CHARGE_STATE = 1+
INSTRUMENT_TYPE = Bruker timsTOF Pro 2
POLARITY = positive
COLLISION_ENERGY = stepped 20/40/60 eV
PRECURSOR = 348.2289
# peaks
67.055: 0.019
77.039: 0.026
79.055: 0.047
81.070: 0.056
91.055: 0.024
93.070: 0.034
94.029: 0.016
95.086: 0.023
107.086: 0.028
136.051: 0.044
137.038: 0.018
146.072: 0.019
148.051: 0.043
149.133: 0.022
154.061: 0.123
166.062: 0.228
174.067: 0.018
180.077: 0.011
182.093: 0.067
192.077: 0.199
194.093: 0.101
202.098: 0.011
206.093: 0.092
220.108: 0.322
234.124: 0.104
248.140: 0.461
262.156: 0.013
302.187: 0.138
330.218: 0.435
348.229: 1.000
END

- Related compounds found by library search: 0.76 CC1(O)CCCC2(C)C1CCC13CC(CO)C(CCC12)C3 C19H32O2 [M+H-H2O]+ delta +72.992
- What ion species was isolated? [M+H]+
- Formulas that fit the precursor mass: C19H29N3O3 (+2.1 ppm), C14H30ClN7O (+4.6 ppm), C13H30N7O2P (+5.1 ppm); 20 CHNOPSFCl formulas within 10 ppm
- Which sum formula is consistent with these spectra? C19H29N3O3
- Elemental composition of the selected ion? C19H30N3O3+
- Structure, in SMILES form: Cc1nc(N2CCCCC2C2CCCCC2O)ncc1C(=O)OCC
- Name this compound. ethyl 2-[2-(2-hydroxycyclohexyl)piperidin-1-yl]-4-methylpyrimidine-5-carboxylate
